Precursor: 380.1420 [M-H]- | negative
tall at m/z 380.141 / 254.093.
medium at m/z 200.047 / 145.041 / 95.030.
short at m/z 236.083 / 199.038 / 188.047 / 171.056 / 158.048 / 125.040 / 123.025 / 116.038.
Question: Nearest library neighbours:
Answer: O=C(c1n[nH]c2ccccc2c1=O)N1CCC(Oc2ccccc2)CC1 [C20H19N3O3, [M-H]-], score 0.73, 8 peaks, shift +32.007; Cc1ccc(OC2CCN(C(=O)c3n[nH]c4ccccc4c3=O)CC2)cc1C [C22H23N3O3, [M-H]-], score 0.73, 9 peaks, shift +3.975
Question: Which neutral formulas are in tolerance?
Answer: C12H22F2N7O3P (+0.8 ppm), C21H20FN3O3 (+1.1 ppm), C14H17F2N9O2 (+5.1 ppm); 99 CHNOPSFCl formulas within 10 ppm
Question: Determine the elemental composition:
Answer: C21H20FN3O3
Question: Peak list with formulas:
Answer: 254.093 C14H12N3O2-; 145.041 C8H5N2O-; 95.030 C6H4F-
Question: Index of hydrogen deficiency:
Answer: 13
Question: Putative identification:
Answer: 3-{4-[(4-fluorophenyl)methoxy]piperidine-1-carbonyl}-1,4-dihydrocinnolin-4-one
Question: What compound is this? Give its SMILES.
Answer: O=C(c1n[nH]c2ccccc2c1=O)N1CCC(OCc2ccc(F)cc2)CC1
Question: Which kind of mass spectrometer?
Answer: Bruker timsTOF Pro 2
Question: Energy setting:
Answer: 40 eV
Question: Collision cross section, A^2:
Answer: 197.4
